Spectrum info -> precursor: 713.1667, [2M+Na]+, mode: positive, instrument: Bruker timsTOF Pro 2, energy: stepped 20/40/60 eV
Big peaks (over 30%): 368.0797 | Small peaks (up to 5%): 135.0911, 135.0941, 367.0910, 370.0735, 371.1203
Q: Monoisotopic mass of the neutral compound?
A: 345.0896
Q: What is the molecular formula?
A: C15H15N5O3S
Q: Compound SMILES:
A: COc1ccc(NC(=O)CSc2ncnc3[nH]cnc23)cc1OC
